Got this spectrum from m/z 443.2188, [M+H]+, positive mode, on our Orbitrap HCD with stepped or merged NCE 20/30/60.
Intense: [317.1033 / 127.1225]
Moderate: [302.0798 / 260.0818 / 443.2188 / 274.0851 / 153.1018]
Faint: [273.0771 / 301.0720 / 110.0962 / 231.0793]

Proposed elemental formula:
C25H26N6O2
Give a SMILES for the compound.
C#Cc1cccc(Nc2ncnc3cc(OC)c(NC(=O)N4CC5CCN(C)C5C4)cc23)c1
Identify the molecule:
Theliatinib
